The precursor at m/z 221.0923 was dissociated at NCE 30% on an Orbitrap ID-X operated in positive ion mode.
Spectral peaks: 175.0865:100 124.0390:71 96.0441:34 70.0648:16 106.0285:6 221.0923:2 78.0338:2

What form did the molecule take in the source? [M+H]+. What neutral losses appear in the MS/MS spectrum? CH2O2 (formic acid (or H2O + CO)) to 175.0865. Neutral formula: C11H12N2O3. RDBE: 7. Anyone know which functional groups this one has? carboxylic acid, amide, pyridine, pyrrolidine. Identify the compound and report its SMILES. O=C(O)C1CCCN1C(=O)c1ccccn1.
